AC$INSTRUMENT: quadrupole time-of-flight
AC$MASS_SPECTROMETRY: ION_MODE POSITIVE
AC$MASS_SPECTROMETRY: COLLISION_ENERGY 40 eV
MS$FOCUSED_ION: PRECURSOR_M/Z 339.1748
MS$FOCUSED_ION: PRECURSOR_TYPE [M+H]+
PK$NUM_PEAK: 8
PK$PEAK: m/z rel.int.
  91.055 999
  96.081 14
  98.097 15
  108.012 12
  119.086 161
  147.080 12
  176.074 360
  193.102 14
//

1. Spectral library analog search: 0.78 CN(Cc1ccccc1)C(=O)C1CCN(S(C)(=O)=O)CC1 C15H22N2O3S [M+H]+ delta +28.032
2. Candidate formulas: C14H24F6O2 (-1.6 ppm), C17H26N2O3S (+3.3 ppm), C14H30N2O3S2 (-6.7 ppm); 42 CHNOPSFCl formulas within 10 ppm
3. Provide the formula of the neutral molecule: C17H26N2O3S
4. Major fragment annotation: 176.074 C7H14NO2S+, 119.086 C9H11+, 91.055 C7H7+
5. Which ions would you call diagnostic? 91.055 = benzyl/tropylium
6. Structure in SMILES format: CC(Cc1ccccc1)C(=O)NCC1CCN(S(C)(=O)=O)CC1
